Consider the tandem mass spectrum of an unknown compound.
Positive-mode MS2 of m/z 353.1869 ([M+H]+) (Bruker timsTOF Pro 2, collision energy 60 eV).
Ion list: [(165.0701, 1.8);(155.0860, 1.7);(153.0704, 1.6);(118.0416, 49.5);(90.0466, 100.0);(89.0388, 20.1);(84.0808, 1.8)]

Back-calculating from [M+H]+, 353.1869 - 1.0073 yields a neutral mass of 352.1796 Da.
Formula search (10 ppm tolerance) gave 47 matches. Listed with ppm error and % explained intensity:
C14H24N8OS +0.7 ppm, 99%
C21H24N2O3 +2.6 ppm, 100%
C19H21FN6 -4.4 ppm, 100%
C15H25N6O2P +5.6 ppm, 99%
C14H21FN8O2 +7.0 ppm, 99%
C21H24N2O3 and C19H21FN6 explain the fragments about equally well. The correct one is C21H24N2O3 (+2.6 ppm, RDBE 11).
Interpreting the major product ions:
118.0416 C8H6O+, loss of C13H19N2O2
90.0466 C7H6+, loss of C14H19N2O3
89.0388 C7H5+, loss of C14H20N2O3
Substructure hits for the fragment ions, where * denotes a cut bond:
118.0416 *Cc1ccc(C(*)=O)cc1
90.0466 *Cc1ccc(*)cc1
89.0388 *Cc1ccc(*)cc1
Candidate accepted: C1CN(C(C)=O)CCC1NC(=O)c1ccc(COc2ccccc2)cc1, C21H24N2O3.
